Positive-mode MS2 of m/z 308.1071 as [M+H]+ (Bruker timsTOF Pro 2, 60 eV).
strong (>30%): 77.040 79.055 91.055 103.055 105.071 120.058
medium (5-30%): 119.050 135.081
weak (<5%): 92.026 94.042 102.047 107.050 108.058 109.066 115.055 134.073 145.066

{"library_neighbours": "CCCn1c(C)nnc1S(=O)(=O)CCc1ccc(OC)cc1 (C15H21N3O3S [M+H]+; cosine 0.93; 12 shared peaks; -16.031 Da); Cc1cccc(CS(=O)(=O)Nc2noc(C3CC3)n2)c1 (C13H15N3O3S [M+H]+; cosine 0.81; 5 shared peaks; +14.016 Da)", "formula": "C14H17N3O3S", "smiles": "COc1ccc(CCS(=O)(=O)c2nncn2C2CC2)cc1"}
